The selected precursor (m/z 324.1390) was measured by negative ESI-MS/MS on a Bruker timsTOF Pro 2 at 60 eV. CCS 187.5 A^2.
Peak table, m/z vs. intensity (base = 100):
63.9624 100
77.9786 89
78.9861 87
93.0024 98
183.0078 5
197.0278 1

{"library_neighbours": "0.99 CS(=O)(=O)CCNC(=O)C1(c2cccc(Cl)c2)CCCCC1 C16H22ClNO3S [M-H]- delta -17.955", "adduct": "[M-H]-", "neutral_mass": "325.1460", "formula": "C15H23N3O3S", "fragments": "93.0024 C2H5O2S-, 77.9786 CH2O2S-, 63.9624 O2S-", "smiles": "CC1CCN(c2ccc(C(=O)NCCS(C)(=O)=O)cn2)CC1"}
